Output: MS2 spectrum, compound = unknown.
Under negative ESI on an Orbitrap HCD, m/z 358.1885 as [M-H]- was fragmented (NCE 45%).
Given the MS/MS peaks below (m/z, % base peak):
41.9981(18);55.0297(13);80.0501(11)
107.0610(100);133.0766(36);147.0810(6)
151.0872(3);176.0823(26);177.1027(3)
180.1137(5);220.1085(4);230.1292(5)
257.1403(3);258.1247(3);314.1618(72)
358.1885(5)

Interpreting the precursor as [M-H]- gives M = 358.1885 + 1.0073, i.e. 359.1958 Da.
5 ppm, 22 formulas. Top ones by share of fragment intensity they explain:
C18H25N5O3 +0.1 ppm, 100%
C13H26ClN9O +2.5 ppm, 98%
C12H26N9O2P +3.0 ppm, 100%
Parsimony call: C18H25N5O3 (+0.1 ppm, RDBE 9) beats C12H26N9O2P, which covers the fragments equally but needs more heteroatom kinds.
Fragment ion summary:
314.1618 C16H20N5O2-, loss of C2H4O
176.0823 C9H10N3O-, loss of C9H14N2O2
133.0766 C8H9N2-, loss of C10H15N3O3
107.0610 C6H7N2-, loss of C12H17N3O3
41.9981 CNO-, loss of C17H24N4O2; cyanate
The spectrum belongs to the C18H25N5O3 compound C1(C)(c2nc(C)no2)CCN(C(=O)c2n[nH]c3c2CC(C)OC3C)CC1.
